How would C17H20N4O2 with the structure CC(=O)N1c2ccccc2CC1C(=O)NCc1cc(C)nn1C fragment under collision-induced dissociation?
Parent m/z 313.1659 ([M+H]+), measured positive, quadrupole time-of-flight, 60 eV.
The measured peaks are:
s [>30%]: 118.066 [C8H8N+] 109.076 [C6H9N2+]. m [5-30%]: 91.055 [C7H7+]. w [<5%]: 117.057 [C8H7N+] 97.076 [C5H9N2+] 68.050 [C4H6N+].
